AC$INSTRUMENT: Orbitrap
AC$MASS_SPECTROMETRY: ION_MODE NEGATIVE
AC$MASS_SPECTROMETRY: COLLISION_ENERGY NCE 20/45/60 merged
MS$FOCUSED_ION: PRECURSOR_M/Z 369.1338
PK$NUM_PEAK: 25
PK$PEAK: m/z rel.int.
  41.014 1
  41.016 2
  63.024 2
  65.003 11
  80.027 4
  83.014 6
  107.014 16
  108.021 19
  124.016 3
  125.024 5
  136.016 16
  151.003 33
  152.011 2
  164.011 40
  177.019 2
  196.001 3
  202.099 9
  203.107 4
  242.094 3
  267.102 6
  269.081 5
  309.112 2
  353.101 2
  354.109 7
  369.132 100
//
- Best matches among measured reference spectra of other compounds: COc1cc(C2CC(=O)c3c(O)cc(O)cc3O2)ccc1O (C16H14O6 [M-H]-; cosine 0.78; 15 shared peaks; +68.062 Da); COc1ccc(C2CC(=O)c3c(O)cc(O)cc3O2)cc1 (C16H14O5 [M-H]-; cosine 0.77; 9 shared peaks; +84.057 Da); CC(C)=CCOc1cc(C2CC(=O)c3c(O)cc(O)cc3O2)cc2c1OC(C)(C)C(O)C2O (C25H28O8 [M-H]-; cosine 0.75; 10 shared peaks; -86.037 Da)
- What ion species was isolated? [M-H]-
- What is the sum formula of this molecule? C21H22O6
- Peak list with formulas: 164.011 C8H4O4-, 151.003 C7H3O4-, 136.016 C7H4O3-, 108.021 C6H4O2-, 107.014 C6H3O2-
- What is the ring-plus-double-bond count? 11
- Pathway, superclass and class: Shikimates and Phenylpropanoids / Isoflavonoids / Isoflavanones
- SMILES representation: COc1cc(C2CC(=O)c3c(O)cc(O)cc3O2)cc(CC=C(C)C)c1O
- Name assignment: 5'-Prenylhomoeriodictyol
- Dominant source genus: Erythrina
